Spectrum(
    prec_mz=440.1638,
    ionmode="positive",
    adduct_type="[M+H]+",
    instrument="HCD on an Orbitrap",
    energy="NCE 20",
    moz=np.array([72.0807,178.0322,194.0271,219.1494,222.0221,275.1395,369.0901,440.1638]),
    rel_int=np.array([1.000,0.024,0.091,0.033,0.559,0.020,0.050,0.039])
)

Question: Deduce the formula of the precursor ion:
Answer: C23H26N3O4S+
Question: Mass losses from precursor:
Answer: C4H9N (pyrrolidine) to 369.0901
Question: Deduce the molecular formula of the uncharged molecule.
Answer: C23H25N3O4S
Question: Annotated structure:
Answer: O=C(NC(Cc1ccccc1)C(=O)N1CCCC1)C(O)C(O)c1nc2ccccc2s1
